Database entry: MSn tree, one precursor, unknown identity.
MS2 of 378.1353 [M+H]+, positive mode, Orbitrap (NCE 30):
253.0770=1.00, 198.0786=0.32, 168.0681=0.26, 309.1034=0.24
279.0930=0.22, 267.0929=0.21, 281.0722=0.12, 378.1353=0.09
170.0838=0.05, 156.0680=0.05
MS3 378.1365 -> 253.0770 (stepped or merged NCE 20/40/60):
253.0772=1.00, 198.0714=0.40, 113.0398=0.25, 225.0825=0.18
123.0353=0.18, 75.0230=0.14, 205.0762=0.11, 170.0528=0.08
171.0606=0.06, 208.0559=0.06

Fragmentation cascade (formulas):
C20H17FN5O2+ -(C5H7N3O)-> C15H10FN2O+
FORMULA: C20H16FN5O2
NAME: N-[5-(4-fluorophenoxy)isoquinolin-8-yl]-3-(1H-1,2,3-triazol-1-yl)propanamide
SMILES: n1ccn(CCC(=O)Nc2ccc(Oc3ccc(F)cc3)c3ccncc23)n1
